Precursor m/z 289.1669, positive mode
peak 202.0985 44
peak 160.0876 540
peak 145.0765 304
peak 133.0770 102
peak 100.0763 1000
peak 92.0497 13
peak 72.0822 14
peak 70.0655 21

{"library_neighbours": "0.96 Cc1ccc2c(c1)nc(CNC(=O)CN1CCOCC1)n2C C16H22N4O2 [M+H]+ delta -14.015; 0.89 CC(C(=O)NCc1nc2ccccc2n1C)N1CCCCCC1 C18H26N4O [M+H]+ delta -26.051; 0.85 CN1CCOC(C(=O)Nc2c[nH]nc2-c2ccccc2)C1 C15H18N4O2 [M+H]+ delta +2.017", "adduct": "[M+H]+", "candidate_formulas": "C12H21FN4O3 (-0.5 ppm), C15H20N4O2 (+3.5 ppm), C9H22F2N4O4 (-4.5 ppm), C12H21F5N2 (-9.9 ppm); 17 CHNOPSFCl formulas within 10 ppm", "formula": "C15H20N4O2", "fragments": "202.0985 C11H12N3O+; 160.0876 C9H10N3+; 145.0765 C9H9N2+; 133.0770 C8H9N2+; 100.0763 C5H10NO+", "neutral_losses": "C4H9NO (morpholine) to 202.0985", "diagnostic_ions": "100.0763 = methylene-morpholinium", "smiles": "Cn1c(CNC(=O)CN2CCOCC2)nc2ccccc21", "instrument": "Bruker timsTOF Pro 2", "collision_energy": "40 eV", "ccs": "172.4"}
